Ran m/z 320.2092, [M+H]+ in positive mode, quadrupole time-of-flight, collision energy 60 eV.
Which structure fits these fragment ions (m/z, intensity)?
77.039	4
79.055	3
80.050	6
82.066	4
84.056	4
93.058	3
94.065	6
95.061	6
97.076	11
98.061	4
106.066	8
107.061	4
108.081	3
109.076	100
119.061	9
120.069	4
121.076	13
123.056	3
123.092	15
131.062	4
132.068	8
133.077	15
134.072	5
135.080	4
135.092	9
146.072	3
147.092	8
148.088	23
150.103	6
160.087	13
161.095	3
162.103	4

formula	C16H25N5O2
fragments	160.087 C9H10N3+, 148.088 C8H10N3+, 133.077 C8H9N2+, 123.092 C7H11N2+, 109.076 C6H9N2+
smiles	CCCCc1nc(CNC2CCOC2c2cnn(C)c2C)no1
